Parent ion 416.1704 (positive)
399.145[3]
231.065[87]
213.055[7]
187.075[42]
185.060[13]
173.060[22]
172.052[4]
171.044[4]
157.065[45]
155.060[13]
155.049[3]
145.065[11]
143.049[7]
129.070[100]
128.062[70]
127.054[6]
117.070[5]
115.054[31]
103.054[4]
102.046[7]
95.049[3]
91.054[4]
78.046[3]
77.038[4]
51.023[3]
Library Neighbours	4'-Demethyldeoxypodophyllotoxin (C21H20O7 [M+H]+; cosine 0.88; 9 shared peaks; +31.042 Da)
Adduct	[M+NH4]+
Formula	C22H22O7
Fragments	231.065 C13H11O4+, 187.075 C12H11O2+, 157.065 C11H9O+, 129.070 C10H9+, 128.062 C10H8+
Class	Lignans, neolignans and related compounds / Lignan lactones
Smiles	COc1cc(C2c3cc4c(cc3CC3COC(=O)C32)OCO4)cc(OC)c1OC
Name	Deoxypodophyllotoxin
Reported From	Anthriscus sylvestris, Podophyllum peltatum, Sinopodophyllum hexandrum, Hernandia ovigera and 24 more
Instrument	Orbitrap ID-X, MSn scans merged into one pseudo-MS2
Collision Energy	stepped or merged NCE 15/20/40/60
